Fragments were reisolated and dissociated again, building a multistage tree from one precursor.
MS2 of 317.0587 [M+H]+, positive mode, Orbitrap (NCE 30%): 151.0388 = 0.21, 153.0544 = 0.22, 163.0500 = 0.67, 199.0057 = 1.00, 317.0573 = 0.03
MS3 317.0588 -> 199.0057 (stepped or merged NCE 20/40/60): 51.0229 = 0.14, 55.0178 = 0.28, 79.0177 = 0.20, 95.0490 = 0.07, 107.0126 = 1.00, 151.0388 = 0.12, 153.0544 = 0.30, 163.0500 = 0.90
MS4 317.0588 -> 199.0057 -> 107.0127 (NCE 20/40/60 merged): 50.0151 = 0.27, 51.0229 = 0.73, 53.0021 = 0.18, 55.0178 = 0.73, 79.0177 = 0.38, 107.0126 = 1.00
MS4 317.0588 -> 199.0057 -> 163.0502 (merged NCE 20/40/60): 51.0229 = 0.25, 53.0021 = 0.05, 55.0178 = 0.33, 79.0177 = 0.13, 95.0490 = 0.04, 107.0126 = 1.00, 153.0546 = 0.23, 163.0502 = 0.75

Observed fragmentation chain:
C15H13N2O4S+ -(C7H6N2)-> C8H7O4S+ -(C2H4O2S)-> C6H3O2+
Question: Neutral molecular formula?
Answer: C15H12N2O4S
Question: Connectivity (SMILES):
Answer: O=S(=O)(c1ccc2c(c1)OCCO2)n1cnc2ccccc21
Question: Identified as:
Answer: 1-(2,3-dihydro-1,4-benzodioxin-6-ylsulfonyl)-1H-benzimidazole
